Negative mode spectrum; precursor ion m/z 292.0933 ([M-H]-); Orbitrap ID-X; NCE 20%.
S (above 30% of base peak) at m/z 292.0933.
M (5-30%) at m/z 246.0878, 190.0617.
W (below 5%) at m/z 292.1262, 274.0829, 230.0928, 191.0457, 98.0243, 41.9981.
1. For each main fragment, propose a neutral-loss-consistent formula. 274.0829 C13H12N3O4-, 246.0878 C12H12N3O3-, 190.0617 C9H8N3O2-
2. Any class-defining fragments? 41.9981 = cyanate
3. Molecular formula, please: C13H15N3O5
4. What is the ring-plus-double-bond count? 8
5. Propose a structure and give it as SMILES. n1oc2nc(C)cc(C(=O)NCC(C)(O)C(=O)O)c2c1C
